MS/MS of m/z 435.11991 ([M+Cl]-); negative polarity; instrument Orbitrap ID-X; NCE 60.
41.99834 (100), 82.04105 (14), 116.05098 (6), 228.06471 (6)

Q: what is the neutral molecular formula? C21H19F3N4O. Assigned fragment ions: 228.06471 C11H9F3NO-, 116.05098 C8H6N-, 82.04105 C3H4N3-, 41.99834 CNO-. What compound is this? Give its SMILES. Cc1nc(C(NC(=O)C2CC2c2ccc(C(F)(F)F)cc2)c2ccccc2)n[nH]1.
